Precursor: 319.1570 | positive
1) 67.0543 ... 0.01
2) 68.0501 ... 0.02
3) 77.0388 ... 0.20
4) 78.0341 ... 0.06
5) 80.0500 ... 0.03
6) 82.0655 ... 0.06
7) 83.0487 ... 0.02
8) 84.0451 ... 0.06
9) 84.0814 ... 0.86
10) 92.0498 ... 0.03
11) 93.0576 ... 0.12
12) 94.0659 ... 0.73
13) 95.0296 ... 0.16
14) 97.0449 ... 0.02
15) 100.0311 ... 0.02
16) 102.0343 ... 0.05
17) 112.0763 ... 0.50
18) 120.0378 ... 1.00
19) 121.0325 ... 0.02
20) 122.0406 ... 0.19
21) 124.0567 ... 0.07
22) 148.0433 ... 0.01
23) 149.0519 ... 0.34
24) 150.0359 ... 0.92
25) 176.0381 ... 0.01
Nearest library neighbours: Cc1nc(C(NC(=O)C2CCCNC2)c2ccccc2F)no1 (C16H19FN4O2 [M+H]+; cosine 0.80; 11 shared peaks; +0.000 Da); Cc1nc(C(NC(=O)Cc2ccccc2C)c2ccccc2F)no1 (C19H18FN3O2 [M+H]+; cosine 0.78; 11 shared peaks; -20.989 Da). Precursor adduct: [M+H]+. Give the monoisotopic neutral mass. 318.1492. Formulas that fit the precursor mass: C16H19FN4O2 (+1.6 ppm), C16H28ClO2P (-5.7 ppm), C18H22O5 (+9.4 ppm); 37 CHNOPSFCl formulas within 10 ppm. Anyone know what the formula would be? C16H19FN4O2. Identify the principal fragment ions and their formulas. 150.0359 C8H5FNO+, 149.0519 C8H6FN2+, 112.0763 C6H10NO+, 84.0814 C5H10N+, 77.0388 C6H5+. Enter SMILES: Cc1nc(C(NC(=O)C2CCNCC2)c2ccccc2F)no1. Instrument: Bruker timsTOF Pro 2. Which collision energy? 60 eV. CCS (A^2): 178.6.
